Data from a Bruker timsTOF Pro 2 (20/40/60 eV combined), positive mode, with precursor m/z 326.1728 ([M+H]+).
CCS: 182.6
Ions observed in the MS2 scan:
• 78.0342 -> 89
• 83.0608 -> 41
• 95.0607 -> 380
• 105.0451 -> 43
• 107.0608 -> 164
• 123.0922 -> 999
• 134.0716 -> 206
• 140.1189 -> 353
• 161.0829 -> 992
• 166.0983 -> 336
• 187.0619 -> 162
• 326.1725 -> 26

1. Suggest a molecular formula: C16H19N7O
2. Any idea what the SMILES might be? Cc1cc(CC(C)NC(=O)Nc2cnn(-c3ccccn3)c2)n[nH]1
